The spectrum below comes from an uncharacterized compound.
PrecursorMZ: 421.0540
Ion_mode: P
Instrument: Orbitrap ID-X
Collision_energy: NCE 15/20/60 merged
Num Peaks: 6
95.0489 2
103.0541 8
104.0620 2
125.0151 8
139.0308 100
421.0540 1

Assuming [M+H]+, subtracting the adduct gives 421.0540 - 1.0073 = 420.0467 Da for the neutral.
Filtering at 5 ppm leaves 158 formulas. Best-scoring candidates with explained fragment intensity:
C17H21ClO6S2 -0.2 ppm, 100%
C16H21O7PS2 +0.2 ppm, 100%
C20H18Cl2N2O2S +0.3 ppm, 100%
The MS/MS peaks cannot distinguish C20H18Cl2N2O2S from C17H21ClO6S2. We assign C20H18Cl2N2O2S (+0.3 ppm error, RDBE 12).
Main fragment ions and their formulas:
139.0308 C8H8Cl+, loss of C12H11ClN2O2S
125.0151 C7H6Cl+, loss of C13H13ClN2O2S; chlorobenzyl
103.0541 C8H7+, loss of C12H12Cl2N2O2S
Parts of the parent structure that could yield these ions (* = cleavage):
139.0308 *Cc1ccc(Cl)cc1C
103.0541 *Cc1ccc(*)cc1C
Identified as Cc1cc(Cl)ccc1CN(Cc1ccc(Cl)cc1)Cc1ccc([N+](=O)[O-])s1 (molecular formula C20H18Cl2N2O2S).
